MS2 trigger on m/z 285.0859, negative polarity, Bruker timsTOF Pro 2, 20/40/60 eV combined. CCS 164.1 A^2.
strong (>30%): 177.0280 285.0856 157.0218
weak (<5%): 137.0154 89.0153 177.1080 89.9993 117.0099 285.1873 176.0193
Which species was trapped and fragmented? [M-H]-. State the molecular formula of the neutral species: C13H13F3N2O2. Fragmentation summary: 177.0280 C6H4F3N2O-, 157.0218 C6H3F2N2O-. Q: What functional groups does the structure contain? amide; pyridine; trifluoromethyl. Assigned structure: O=C(CC1C=CCC1)Nc1cc(C(F)(F)F)c[nH]c1=O.
